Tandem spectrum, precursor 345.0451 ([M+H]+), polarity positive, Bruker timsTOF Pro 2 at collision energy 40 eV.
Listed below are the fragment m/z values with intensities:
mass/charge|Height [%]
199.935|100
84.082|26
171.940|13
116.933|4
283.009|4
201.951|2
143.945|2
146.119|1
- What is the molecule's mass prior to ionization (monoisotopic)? 344.0372
- Precursor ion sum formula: C13H18BrN2O4+
- Major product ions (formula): 283.009 C11H12BrN2O2+; 199.935 C6H3BrNO2+; 171.940 C5H3BrNO+; 84.082 C5H10N+
- Determine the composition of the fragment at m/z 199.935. C6H3BrNO2+
- The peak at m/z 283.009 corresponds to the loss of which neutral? C2H6O2
- Substructure-indicative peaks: 84.082 = tetrahydropyridinium (piperidine type)
- Molecular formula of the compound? C13H17BrN2O4
- What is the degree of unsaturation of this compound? 6
- Functional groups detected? amide, alcohol, pyridine, piperidine, aryl bromide
- Canonical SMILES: O=C(c1c[nH]c(=O)c(Br)c1)N1CCCC(OCCO)C1
